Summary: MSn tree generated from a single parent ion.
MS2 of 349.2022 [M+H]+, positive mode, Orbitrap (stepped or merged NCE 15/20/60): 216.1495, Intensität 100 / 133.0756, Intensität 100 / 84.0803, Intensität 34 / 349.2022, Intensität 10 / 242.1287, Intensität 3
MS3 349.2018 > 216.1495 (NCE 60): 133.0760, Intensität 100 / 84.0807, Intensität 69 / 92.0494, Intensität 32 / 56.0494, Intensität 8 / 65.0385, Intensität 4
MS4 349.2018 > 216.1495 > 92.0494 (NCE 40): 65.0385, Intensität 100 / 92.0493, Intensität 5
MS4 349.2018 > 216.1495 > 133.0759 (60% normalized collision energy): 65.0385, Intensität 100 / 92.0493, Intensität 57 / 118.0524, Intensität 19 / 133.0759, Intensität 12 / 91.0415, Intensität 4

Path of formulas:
C21H25N4O+ -(C8H7NO)-> C13H18N3+ -(C7H12N2)-> C6H6N+
C21H25N4O+ -(C8H7NO)-> C13H18N3+ -(C5H9N)-> C8H9N2+
Formula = C21H24N4O
Smiles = C1CCC(c2nc3ccccc3n2C)N(C(=O)NCc2ccccc2)C1
Name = N-benzyl-2-(1-methyl-1H-1,3-benzodiazol-2-yl)piperidine-1-carboxamide
